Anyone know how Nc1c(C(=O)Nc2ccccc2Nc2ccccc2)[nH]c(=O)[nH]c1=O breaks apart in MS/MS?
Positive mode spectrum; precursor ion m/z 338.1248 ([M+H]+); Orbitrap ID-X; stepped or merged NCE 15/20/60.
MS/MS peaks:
(55.0288,17) (70.0395,22) (93.0568,11)[C6H7N+] (126.0293,43)[C4H4N3O2+] (168.0803,16)[C12H10N+] (185.1072,9)[C12H13N2+] (205.0755,22) (211.0866,24)[C13H11N2O+] (230.0709,14) (303.0878,11)[C17H11N4O2+] (320.1142,100)[C17H14N5O2+]
